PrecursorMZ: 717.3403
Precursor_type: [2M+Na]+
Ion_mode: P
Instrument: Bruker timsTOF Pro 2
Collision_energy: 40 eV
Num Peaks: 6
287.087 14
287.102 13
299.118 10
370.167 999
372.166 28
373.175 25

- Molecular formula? C17H22FN5O2
